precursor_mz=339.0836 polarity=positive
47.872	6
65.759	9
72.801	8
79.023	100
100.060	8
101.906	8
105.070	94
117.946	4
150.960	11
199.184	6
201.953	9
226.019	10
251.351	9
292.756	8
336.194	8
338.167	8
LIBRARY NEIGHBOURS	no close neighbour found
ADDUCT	[M+H]+
CANDIDATE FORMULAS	C15H18N2O3S2 (+1.3 ppm), C13H23O4PS2 (-3.6 ppm), C13H15N4O5P (-5.0 ppm), C18H12ClFN4 (+8.5 ppm), C12H19ClF4O2S (+9.7 ppm); 107 CHNOPSFCl formulas within 10 ppm
FORMULA	C15H18N2O3S2
FRAGMENTS	100.060 C4H8N2O+
NAME	(3R)-1-[3-(methanesulfonylmethyl)-1-benzothiophene-2-carbonyl]pyrrolidin-3-amine
SMILES	CS(=O)(=O)Cc1c(C(=O)N2CCC(N)C2)sc2ccccc12
INSTRUMENT	Bruker timsTOF Pro 2
COLLISION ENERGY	40 eV
CCS	190.7
